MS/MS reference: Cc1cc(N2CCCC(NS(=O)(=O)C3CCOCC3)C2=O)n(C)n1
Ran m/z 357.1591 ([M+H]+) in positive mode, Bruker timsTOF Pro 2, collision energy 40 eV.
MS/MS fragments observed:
strong (>30%): 124.0878 [C6H10N3+] 164.1196 [C9H14N3+] 209.1406 [C10H17N4O+]
medium (5-30%): 111.0813 112.0884 [C5H10N3+] 113.0718 [C5H9N2O+] 137.0966 179.1302 [C9H15N4+] 207.1257 [C10H15N4O+] 208.1324 221.1436 357.1584 [C15H25N4O4S+]
Collision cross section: 184.1
